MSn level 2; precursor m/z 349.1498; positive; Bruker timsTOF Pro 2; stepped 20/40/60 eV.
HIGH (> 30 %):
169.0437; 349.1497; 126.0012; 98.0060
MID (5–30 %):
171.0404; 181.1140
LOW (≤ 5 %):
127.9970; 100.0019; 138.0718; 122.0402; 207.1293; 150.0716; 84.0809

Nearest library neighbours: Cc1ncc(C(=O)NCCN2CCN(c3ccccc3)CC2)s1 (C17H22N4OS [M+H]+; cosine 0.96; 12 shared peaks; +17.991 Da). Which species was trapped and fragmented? [M+H]+. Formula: C17H21FN4OS. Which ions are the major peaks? 169.0437 C7H9N2OS+, 126.0012 C5H4NOS+, 98.0060 C4H4NS+. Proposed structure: C1CN(CCNC(=O)c2cnc(C)s2)CCN1c1ccc(F)cc1. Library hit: N-{2-[4-(4-fluorophenyl)piperazin-1-yl]ethyl}-2-methyl-1,3-thiazole-5-carboxamide.
